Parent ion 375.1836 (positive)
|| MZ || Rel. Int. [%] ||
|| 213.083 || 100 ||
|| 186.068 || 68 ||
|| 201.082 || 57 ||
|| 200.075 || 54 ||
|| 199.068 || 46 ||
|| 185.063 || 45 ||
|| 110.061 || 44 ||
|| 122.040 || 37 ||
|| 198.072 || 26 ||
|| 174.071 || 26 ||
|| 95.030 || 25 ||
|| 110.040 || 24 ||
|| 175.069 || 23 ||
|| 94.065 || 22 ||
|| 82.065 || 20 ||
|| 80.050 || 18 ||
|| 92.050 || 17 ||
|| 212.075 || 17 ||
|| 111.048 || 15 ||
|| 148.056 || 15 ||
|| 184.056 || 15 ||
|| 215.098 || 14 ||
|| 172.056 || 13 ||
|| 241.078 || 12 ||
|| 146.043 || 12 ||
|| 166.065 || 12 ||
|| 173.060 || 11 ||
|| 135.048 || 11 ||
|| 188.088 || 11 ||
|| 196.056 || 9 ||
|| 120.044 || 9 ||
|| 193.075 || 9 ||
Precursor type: [M+H]+. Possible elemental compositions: C20H27N2O3P (+1.1 ppm), C19H23FN4O3 (+2.4 ppm), C14H32ClN2O5P (+6.9 ppm), C16H24F6N2O (-7.9 ppm), C17H22F4N4O (+9.0 ppm); 78 CHNOPSFCl formulas within 10 ppm. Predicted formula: C19H23FN4O3. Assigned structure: COC(C)C(=O)NCC1CC(=O)N(C)C1c1cnn(-c2ccc(F)cc2)c1. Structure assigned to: N-{[(2R,3S)-2-[1-(4-fluorophenyl)-1H-pyrazol-4-yl]-1-methyl-5-oxopyrrolidin-3-yl]methyl}-2-methoxypropanamide. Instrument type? Bruker timsTOF Pro 2. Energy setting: 60 eV. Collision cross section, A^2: 195.9.
